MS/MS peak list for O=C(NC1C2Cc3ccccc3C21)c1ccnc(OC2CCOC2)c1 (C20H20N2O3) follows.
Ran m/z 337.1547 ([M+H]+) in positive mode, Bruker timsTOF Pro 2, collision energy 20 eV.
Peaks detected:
high (above 30% of base peak) at m/z 267.1134 [C16H15N2O2+], 337.1553 [C20H21N2O3+].
mid (5-30%) at m/z 129.0704 [C10H9+], 139.0507 [C6H7N2O2+], 151.0507 [C7H7N2O2+].
low (below 5%) at m/z 122.0243 [C6H4NO2+], 71.0498 [C4H7O+].
CCS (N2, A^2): 189.3
